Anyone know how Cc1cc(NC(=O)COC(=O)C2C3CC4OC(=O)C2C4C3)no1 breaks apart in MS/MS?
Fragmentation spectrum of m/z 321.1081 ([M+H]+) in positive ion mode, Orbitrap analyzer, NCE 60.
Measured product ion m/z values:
<pre>
#1 183.0651	11 [C9H11O4+]
#2 157.0605	4 [C6H9N2O3+]
#3 139.0499	2 [C6H7N2O2+]
#4 105.0443	6
#5 99.0549	12 [C4H7N2O+]
#6 95.0487	16 [C6H7O+]
#7 93.0695	100 [C7H9+]
#8 91.0538	38 [C7H7+]
#9 77.0382	3 [C6H5+]
#10 53.0383	2 [C4H5+]
</pre>
